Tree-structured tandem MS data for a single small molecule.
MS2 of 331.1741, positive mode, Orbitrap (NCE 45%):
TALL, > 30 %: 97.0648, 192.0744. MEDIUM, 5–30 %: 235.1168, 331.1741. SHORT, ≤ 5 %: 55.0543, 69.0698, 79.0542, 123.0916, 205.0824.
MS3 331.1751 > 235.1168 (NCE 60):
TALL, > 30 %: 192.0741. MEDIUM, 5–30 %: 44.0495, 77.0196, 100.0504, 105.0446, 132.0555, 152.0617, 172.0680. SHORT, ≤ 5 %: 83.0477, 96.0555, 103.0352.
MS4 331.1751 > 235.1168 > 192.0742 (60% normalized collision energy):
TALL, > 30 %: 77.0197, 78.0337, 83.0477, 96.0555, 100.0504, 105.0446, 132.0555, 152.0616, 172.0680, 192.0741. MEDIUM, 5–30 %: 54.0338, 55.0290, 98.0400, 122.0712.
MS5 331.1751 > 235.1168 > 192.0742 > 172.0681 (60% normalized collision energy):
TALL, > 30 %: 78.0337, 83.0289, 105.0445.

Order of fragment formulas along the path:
C15H22F3N4O+ -(C6H8O)-> C9H14F3N4+ -(C2H5N)-> C7H9F3N3+ -(FH)-> C7H8F2N3+
What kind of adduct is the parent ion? [M+H]+
Formula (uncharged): C15H21F3N4O
Translate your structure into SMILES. C1Cc2nnc(CN(C)C(=O)C3CC3(C)C)n2CC1C(F)(F)F
